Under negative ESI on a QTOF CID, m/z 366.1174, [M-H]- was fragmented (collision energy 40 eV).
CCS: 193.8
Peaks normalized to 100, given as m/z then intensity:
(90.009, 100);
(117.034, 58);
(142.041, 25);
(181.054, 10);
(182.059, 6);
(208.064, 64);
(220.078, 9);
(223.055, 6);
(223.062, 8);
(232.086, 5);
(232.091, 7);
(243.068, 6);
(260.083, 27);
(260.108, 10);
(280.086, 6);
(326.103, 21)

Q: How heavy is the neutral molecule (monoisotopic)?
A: 367.1245
Q: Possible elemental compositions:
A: C19H15F2N5O (+0.6 ppm), C10H22Cl2F3N7 (-5.2 ppm), C14H21F3N3O3P (-7.0 ppm), C18H17N5O4 (-9.2 ppm); 90 CHNOPSFCl formulas within 10 ppm
Q: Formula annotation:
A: C19H15F2N5O
Q: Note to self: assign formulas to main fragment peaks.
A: 326.103 C19H12N5O-; 223.062 C12H7N4O-; 220.078 C15H10NO-; 117.034 C8H5O-; 90.009 C4N3-
Q: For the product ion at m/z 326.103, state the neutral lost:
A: F2H2
Q: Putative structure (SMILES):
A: c1ccc(C(NC(=O)c2ccc(-n3ncc(C#N)c3N)cc2)C(F)F)cc1
